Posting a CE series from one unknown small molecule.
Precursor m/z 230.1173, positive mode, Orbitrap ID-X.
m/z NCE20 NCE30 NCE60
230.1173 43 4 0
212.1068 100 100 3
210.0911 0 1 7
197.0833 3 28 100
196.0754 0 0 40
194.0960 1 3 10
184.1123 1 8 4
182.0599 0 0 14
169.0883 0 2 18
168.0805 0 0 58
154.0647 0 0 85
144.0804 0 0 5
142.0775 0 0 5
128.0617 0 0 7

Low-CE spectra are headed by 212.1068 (C14H14NO+); high-CE spectra are headed by 197.0833 (C13H11NO+).
PRECURSOR_TYPE: [M+H]+
For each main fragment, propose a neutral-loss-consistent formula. 212.1068 C14H14NO+; 197.0833 C13H11NO+; 196.0754 C13H10NO+; 182.0599 C12H8NO+; 169.0883 C12H11N+; 168.0805 C12H10N+; 154.0647 C11H8N+
Anyone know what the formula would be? C14H15NO2
Structure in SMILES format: Cc1ccc(-n2c(C)ccc2C)c(C(=O)O)c1
